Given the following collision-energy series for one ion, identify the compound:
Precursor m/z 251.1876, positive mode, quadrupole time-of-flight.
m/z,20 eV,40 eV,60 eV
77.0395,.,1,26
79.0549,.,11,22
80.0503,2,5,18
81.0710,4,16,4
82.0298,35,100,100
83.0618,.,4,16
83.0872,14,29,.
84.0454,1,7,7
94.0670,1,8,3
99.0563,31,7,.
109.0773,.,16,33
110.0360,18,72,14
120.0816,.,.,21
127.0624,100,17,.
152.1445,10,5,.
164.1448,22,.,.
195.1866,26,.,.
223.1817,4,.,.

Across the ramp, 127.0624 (C4H7N4O+) is the base peak at the low end and 82.0298 (C4H4NO+) at the high end.
How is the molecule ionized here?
[M+H]+
Identify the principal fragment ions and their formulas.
127.0624 C4H7N4O+, 120.0816 C8H10N+, 110.0360 C4H4N3O+, 83.0872 C6H11+, 82.0298 C4H4NO+, 81.0710 C6H9+, 80.0503 C5H6N+, 79.0549 C6H7+
Predicted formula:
C13H22N4O
Canonical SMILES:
CCCCC1CCCC1NC(=O)c1cn(C)nn1
